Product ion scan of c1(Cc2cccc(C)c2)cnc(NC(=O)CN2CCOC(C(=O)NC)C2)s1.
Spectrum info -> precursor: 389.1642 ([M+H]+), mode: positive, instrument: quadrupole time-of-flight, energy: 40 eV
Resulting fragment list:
86.061 8 C4H8NO+
98.061 3 C5H8NO+
114.056 10 C5H8NO2+
157.098 100 C7H13N2O2+
205.080 4 C11H13N2S+
217.080 4 C12H13N2S+
